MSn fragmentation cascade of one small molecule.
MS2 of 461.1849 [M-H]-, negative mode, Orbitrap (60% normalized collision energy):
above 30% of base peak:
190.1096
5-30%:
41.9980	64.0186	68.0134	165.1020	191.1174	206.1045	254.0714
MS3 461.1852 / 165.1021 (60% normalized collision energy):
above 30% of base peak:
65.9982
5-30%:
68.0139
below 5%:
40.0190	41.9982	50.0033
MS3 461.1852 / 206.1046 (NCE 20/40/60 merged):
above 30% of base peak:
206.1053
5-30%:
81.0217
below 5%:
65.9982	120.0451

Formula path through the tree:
C22H29N4O5S-, minus C13H16N2O4S gives C9H13N2O-
1. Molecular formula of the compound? C22H30N4O5S
2. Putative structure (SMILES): O=C(NCc1ccco1)C1CCCN(S(=O)(=O)c2c[nH]c(C(=O)N3CCCCCC3)c2)C1
3. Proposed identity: 1-{[5-(AZEPANE-1-CARBONYL)-1H-PYRROL-3-YL]SULFONYL}-N-[(FURAN-2-YL)METHYL]PIPERIDINE-3-CARBOXAMIDE
